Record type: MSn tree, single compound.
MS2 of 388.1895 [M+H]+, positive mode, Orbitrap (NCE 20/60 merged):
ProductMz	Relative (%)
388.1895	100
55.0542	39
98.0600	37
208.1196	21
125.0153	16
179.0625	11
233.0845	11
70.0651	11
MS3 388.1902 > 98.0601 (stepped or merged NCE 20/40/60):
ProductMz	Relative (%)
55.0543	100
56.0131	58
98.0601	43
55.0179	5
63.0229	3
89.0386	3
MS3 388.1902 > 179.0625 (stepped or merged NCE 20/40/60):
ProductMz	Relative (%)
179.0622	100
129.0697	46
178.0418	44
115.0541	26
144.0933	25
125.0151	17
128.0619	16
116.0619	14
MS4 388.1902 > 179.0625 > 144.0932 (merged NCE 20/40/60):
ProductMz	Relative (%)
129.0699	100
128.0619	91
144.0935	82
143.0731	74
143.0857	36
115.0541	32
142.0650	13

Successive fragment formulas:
C20H27ClN5O+ -(C15H19ClN4)-> C5H8NO+
C20H27ClN5O+ -(C9H15N5O)-> C11H12Cl+ -(Cl)-> C11H12+
{"formula": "C20H26ClN5O", "smiles": "Cn1c(C(=O)N2CCCC2)nnc1N1CCC(C)(c2cccc(Cl)c2)CC1"}
